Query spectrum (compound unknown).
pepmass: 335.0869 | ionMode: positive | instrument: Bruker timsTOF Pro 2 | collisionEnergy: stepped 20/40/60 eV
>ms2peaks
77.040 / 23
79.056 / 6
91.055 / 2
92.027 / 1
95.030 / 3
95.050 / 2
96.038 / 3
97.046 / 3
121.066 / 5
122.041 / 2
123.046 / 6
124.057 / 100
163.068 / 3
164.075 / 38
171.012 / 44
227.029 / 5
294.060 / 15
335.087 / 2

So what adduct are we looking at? [M+H]+
Suggest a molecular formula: C16H15FN2O3S
SMILES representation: COc1ccccc1S(=O)(=O)N(CCC#N)c1ccc(F)cc1
